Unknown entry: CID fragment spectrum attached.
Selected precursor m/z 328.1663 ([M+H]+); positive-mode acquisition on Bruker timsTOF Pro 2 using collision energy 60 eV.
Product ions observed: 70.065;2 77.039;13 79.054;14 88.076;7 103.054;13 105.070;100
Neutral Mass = 327.1583
Precursor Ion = C18H22N3O3+
Fragments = 105.070 C8H9+; 79.054 C6H7+; 77.039 C6H5+
Diagnostic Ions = 77.039 = phenyl
Formula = C18H21N3O3
Rdbe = 10
Groups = alcohol, urea, benzene ring, pyridine, pyrrolidine
Smiles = Cc1ccc(Cn2cccc(NC(=O)N3CCC(O)C3)c2=O)cc1
